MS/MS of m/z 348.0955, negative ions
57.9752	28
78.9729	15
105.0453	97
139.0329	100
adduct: [M-H]-
candidate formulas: C14H21ClFN3O2S (+0.2 ppm), C15H19N5OS2 (-0.9 ppm), C12H17F2N5O3S (+2.2 ppm), C14H23NO5S2 (+2.9 ppm), C13H20ClN3O6 (-3.7 ppm); 44 CHNOPSFCl formulas within 5 ppm
formula: C15H19N5OS2
fragments: 139.0329 C6H7N2S-, 105.0453 C6H5N2-
smiles: O=C(Nc1nc(C2CC2)cs1)NC1CCN(c2nccs2)CC1
instrument: Orbitrap ID-X
collision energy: 60% (normalized)
